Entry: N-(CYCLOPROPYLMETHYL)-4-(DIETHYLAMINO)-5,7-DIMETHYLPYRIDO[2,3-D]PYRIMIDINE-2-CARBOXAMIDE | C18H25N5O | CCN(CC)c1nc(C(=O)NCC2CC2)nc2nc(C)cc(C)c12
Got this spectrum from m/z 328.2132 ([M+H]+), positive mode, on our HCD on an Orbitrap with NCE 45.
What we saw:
274.1665 100 C14H20N5O+
229.1448 80 C13H17N4+
328.2133 66 C18H26N5O+
158.0711 46 C9H8N3+
256.1557 20 C14H18N5+
247.1554 16
136.0514 16
55.0541 15 C4H7+
231.1606 15 C13H19N4+
160.0869 7 C9H10N3+
159.0915 7
176.0821 7
310.2029 6 C18H24N5+
203.0928 5 C10H11N4O+
97.0759 5
151.0747 4
187.1228 4
134.0965 4
300.1830 4 C16H22N5O+
202.1340 4
